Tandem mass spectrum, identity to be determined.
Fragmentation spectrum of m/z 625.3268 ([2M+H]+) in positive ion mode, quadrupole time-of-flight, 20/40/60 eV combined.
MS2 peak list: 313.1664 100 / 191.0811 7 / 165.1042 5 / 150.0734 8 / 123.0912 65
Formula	C17H20N4O2
Smiles	Cc1n[nH]c(C)c1C(C)Cc1nc(-c2ccccc2OC)no1
